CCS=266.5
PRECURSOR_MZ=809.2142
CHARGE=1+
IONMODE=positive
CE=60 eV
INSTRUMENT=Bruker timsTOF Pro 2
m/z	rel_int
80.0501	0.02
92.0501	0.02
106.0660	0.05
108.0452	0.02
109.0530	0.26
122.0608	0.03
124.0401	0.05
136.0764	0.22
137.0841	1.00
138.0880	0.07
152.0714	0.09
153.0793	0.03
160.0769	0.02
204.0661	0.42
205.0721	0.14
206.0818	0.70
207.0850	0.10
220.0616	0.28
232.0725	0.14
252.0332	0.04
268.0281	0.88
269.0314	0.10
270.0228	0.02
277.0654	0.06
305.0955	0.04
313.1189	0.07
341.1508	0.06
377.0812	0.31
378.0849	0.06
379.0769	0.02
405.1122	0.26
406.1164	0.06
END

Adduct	[2M+H]+
Formula	C19H20N2O6S
Groups	carboxylic acid; lactam; aniline nitrogen; sulfonamide; benzene ring
Smiles	CCOc1cccc(NS(=O)(=O)c2ccc(N3CC(C(=O)O)CC3=O)cc2)c1
